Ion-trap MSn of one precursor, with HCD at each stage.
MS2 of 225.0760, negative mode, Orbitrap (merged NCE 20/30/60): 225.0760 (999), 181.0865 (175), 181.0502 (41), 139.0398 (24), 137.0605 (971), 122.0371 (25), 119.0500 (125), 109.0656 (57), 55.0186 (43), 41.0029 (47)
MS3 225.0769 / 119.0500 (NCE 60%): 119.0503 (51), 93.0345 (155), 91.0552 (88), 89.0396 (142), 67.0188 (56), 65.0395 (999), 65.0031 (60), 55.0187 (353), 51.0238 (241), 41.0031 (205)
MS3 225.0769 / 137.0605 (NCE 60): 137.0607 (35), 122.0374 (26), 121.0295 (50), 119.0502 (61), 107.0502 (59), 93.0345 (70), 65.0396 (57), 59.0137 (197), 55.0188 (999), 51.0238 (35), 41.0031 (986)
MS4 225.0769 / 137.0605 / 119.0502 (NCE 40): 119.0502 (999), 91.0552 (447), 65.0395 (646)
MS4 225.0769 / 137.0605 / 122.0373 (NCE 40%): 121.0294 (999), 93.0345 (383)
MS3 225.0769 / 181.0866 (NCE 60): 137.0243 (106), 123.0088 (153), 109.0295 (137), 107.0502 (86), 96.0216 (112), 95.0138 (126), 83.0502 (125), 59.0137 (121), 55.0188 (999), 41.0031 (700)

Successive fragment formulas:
C11H13O5-, minus C3H6O4 gives C8H7O-
C11H13O5-, minus C3H4O3 gives C8H9O2-, minus H2O gives C8H7O-
C11H13O5-, minus C3H4O3 gives C8H9O2-, minus CH3 gives C7H6O2-
C11H13O5-, minus CO2 gives C10H13O3-
ADDUCT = [M-H]-
FORMULA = C11H14O5
CLASS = Pyrans / Pyranones and derivatives
SMILES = Oc1c2c(oc(=O)c1C)C(C)(O)C(C)OC2
